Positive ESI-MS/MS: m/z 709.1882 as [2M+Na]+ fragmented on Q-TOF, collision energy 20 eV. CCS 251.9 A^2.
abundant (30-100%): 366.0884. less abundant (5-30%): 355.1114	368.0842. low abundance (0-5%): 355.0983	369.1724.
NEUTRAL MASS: 343.0991
FORMULA: C17H17N3O3S
PRECURSOR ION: C34H34N6NaO6S2+
